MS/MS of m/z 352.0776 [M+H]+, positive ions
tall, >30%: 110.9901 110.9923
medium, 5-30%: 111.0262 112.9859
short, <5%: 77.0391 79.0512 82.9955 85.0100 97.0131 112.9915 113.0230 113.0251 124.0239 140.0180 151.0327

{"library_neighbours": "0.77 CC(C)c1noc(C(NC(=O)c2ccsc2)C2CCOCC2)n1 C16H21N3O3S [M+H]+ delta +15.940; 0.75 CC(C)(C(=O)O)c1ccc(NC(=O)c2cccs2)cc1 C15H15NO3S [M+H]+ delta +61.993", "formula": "C15H17N3O3S2", "fragments": "111.0262 C6H7S+; 110.9901 C5H3OS+; 85.0100 C4H5S+; 82.9955 C4H3S+", "groups": "amide, thiophene", "smiles": "O=C(CNC(=O)CNC(=O)c1cccs1)NCCc1cccs1", "name": "N-[2-(thiophen-2-yl)ethyl]-2-{2-[(thiophen-2-yl)formamido]acetamido}acetamide", "instrument": "Bruker timsTOF Pro 2", "collision_energy": "60 eV", "ccs": "185.3"}
